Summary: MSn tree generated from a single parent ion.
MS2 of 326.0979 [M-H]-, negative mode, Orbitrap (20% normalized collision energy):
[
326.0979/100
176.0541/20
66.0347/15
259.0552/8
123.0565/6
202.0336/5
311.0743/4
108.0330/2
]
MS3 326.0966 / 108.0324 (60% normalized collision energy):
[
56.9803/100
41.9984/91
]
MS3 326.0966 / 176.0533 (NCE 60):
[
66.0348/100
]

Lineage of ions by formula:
C17H16N3O2S-, minus C12H12NOS gives C5H4N2O-
C17H16N3O2S-, minus C7H6N2O2 gives C10H10NS-
- State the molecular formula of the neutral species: C17H17N3O2S
- In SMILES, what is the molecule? COc1ccc(NC(=O)CC(c2ccsc2)n2cccc2)cn1
